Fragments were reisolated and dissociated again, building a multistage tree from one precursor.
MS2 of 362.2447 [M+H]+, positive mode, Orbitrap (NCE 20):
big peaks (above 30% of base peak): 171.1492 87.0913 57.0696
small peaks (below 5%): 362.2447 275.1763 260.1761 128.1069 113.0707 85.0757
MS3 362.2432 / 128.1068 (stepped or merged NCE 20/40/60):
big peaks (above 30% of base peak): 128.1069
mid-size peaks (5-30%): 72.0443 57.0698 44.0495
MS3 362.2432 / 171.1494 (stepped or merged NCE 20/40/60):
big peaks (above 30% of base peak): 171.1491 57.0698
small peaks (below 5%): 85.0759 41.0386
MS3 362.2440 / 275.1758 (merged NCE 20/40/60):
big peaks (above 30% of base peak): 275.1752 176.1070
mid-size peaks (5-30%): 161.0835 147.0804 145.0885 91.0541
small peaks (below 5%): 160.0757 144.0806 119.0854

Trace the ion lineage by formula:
C20H32N3O3+, minus C13H18N2O2 gives C7H14NO+
C20H32N3O3+, minus C11H13NO2 gives C9H19N2O+
formula: C20H31N3O3
smiles: COc1cccc(CCCNC(=O)N2CCN(C(=O)C(C)(C)C)CC2)c1
